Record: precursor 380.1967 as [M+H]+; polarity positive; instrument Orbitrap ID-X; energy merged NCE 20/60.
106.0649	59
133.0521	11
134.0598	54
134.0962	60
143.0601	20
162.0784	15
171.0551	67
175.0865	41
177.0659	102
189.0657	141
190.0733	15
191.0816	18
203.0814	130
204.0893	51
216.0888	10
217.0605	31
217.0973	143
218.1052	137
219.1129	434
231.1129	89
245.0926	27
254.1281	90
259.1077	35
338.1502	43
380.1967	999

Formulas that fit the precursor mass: C22H25N3O3 (-0.4 ppm), C14H27ClFN7O2 (-1.2 ppm), C19H26FN3O4 (-3.5 ppm); 29 CHNOPSFCl formulas within 5 ppm
Elemental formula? C22H25N3O3
What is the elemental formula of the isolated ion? C22H26N3O3+
MS2 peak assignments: 219.1129 C12H15N2O2+; 218.1052 C12H14N2O2+; 217.0973 C12H13N2O2+; 203.0814 C11H11N2O2+; 189.0657 C10H9N2O2+
Unsaturation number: 12
Identify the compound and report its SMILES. CCc1ccc(NC(=O)Cn2c(C(C)C)nc3cc4c(cc32)OCCO4)cc1
